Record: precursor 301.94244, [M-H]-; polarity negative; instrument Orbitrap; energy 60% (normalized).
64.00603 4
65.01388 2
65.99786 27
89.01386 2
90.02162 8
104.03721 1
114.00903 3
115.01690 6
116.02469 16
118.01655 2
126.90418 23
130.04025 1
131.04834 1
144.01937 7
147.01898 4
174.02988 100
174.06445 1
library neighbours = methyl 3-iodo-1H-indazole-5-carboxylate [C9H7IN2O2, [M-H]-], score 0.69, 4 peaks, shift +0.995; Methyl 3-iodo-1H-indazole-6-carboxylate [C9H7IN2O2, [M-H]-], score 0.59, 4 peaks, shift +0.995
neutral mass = 302.9505
formula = C8H6IN3O2
precursor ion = C8H5IN3O2-
diagnostic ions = 126.90418 = iodide
smiles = C(=O)(OC)c1cnc2n[nH]c(I)c2c1
name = METHYL 3-IODO-1H-PYRAZOLO[3,4-B]PYRIDINE-5-CARBOXYLATE
